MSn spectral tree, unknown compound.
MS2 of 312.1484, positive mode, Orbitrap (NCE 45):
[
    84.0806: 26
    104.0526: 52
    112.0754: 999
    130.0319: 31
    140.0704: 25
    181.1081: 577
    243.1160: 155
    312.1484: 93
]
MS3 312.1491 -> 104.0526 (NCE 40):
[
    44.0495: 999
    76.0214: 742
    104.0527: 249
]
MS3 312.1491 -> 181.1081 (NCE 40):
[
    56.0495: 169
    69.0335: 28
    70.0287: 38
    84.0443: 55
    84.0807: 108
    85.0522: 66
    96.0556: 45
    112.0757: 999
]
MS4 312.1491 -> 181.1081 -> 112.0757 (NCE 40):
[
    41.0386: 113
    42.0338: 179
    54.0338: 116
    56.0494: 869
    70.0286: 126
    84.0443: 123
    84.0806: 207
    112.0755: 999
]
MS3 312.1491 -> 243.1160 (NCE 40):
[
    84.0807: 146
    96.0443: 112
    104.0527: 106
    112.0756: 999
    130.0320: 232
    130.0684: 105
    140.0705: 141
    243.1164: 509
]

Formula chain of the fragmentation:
C13H22N5O2S+ -(C9H12N4O2)-> C4H10NS+
C13H22N5O2S+ -(C5H9NOS)-> C8H13N4O+ -(C2H3N3)-> C6H10NO+
C13H22N5O2S+ -(C2H3N3)-> C11H19N2O2S+
What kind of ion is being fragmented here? [M+H]+. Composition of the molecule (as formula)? C13H21N5O2S. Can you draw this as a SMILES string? O=C(C1CN(CCn2nccn2)CCO1)N1CCSCC1.
